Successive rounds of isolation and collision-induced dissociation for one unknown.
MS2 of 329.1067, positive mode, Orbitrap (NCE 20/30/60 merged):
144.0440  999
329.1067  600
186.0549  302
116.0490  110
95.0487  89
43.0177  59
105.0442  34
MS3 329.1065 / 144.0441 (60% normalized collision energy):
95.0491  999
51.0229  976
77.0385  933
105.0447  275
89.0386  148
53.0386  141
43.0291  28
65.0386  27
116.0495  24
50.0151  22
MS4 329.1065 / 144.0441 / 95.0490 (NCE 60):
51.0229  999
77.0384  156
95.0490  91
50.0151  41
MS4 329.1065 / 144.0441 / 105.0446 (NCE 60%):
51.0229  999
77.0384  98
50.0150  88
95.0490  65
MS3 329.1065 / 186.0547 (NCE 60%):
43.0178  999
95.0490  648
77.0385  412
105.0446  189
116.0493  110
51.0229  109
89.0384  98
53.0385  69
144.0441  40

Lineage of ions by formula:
C16H17N4O2S+, minus C7H11N3OS gives C9H6NO+
C16H17N4O2S+, minus C5H9N3S gives C11H8NO2+
1. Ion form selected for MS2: [M+H]+
2. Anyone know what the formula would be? C16H16N4O2S
3. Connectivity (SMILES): Cc1onc(-c2ccccc2)c1C(=O)Nc1nnc(C(C)C)s1
4. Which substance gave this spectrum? 5-methyl-3-phenyl-N-[5-(propan-2-yl)-1,3,4-thiadiazol-2-yl]-1,2-oxazole-4-carboxamide
